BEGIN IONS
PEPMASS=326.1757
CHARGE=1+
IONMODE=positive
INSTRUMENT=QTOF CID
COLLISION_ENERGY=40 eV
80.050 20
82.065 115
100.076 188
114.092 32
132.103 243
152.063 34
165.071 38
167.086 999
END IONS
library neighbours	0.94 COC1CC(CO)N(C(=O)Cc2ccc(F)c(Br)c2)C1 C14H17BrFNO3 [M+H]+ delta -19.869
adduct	[M+H]+
candidate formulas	C17H24FNO4 (-1.6 ppm), C20H23NO3 (+1.9 ppm), C18H20FN5 (-5.7 ppm), C13H28NO6P (+9.2 ppm); 29 CHNOPSFCl formulas within 10 ppm
formula	C20H23NO3
fragments	167.086 C13H11+; 132.103 C6H14NO2+; 100.076 C5H10NO+
smiles	c1cc(-c2ccccc2)ccc1CC(=O)N1CC(OC)CC1CO
